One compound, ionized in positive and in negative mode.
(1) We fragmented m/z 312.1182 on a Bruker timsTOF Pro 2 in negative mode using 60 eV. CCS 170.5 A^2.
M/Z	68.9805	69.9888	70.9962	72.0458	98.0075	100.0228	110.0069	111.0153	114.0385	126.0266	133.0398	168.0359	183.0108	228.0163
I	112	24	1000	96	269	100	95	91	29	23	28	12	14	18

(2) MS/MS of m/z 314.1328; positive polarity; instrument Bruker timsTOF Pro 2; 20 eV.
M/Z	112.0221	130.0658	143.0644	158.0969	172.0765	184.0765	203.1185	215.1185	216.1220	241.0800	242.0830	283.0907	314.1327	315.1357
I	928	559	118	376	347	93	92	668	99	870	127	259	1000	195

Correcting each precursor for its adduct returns 313.1255 from 312.1182 as [M-H]-, 313.1255 from 314.1328 as [M+H]+.
1. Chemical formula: C17H19N3OS
2. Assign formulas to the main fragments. from the [M-H]- precursor, 110.0069 C5H4NS-, 100.0228 C4H6NS-, 98.0075 C4H4NS-, 72.0458 C3H6NO-, 68.9805 C3HS-
3. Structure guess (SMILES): Cc1ncsc1CN(C)C(=O)CCc1c[nH]c2ccccc12
